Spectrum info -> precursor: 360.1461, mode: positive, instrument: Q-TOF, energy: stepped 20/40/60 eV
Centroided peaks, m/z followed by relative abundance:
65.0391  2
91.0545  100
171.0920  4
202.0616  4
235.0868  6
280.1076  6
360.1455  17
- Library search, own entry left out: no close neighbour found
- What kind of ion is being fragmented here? [M+H]+
- Molecular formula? C20H17N5O2
- Determine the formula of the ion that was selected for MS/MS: C20H18N5O2+
- What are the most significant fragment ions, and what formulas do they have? 280.1076 C16H14N3O2+, 202.0616 C10H8N3O2+, 171.0920 C11H11N2+, 91.0545 C7H7+
- Rings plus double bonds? 15
- Groups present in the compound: amide, benzene ring, pyridine, imidazole
- Name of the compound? N-({4-[(1H-imidazol-1-yl)methyl]phenyl}methyl)-3-(pyridin-2-yl)-1,2-oxazole-5-carboxamide
- Please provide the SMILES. O=C(NCc1ccc(Cn2ccnc2)cc1)c1cc(-c2ccccn2)no1
